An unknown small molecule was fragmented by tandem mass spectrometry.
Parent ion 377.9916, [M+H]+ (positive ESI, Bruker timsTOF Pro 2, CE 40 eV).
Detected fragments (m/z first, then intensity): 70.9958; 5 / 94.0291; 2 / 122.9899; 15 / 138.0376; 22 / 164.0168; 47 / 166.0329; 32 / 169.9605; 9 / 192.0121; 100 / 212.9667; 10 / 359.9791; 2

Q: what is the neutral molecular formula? C15H12BrN3O2S
Report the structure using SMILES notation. Cc1cnc(NC(=O)c2nc(-c3ccco3)sc2C)c(Br)c1
